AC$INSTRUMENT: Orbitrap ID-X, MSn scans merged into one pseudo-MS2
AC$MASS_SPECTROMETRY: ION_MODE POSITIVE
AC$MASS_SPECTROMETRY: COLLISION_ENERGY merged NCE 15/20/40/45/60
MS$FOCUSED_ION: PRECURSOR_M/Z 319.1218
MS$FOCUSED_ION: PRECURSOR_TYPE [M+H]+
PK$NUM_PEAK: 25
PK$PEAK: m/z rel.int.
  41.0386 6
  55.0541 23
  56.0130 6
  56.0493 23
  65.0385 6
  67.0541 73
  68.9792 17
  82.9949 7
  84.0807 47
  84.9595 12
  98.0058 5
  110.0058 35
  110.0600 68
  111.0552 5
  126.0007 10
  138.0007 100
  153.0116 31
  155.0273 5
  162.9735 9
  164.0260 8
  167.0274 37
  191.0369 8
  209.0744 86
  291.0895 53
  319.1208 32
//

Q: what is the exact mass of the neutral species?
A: 318.1150
Q: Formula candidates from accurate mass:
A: C14H20ClFN2O3 (-0.4 ppm), C15H18N4O2S (-1.6 ppm), C15H15F5N2 (-3.2 ppm); 26 CHNOPSFCl formulas within 5 ppm
Q: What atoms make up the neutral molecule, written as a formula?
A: C15H18N4O2S
Q: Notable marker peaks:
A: 84.0807 = tetrahydropyridinium (piperidine type)
Q: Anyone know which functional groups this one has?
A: urea; piperidine; thiophene
Q: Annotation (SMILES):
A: c1cc(C)nnc1OC1CCN(C(=O)Nc2cccs2)CC1
